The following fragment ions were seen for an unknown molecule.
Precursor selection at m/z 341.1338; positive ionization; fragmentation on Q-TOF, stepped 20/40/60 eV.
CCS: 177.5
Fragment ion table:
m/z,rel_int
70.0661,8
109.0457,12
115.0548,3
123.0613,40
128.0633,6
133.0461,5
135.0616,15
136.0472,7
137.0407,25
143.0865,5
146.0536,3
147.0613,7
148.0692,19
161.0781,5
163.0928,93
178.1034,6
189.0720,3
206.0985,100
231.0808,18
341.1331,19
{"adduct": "[M+H]+", "formula": "C16H21FN2O3S", "groups": "urea; benzene ring; pyrrolidine; aryl fluoride", "smiles": "c1(C)cc(F)ccc1C1CCCN1C(=O)NC1CCS(=O)(=O)C1", "name": "N-(1,1-dioxo-1lambda6-thiolan-3-yl)-2-(4-fluoro-2-methylphenyl)pyrrolidine-1-carboxamide"}
